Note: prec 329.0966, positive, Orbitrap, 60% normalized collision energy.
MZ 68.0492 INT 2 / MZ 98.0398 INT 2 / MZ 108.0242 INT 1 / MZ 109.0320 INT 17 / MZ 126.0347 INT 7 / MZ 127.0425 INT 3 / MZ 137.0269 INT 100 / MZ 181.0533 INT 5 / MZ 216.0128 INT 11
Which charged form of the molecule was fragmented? [M+H]+
Q: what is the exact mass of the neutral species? 328.0893
Which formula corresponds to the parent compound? C14H17FN2O4S
Assign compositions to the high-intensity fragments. 216.0128 C8H7FNO3S+
Translate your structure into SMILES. CS(=O)(=O)Nc1cc(C(=O)N2CCOCC23CC3)ccc1F
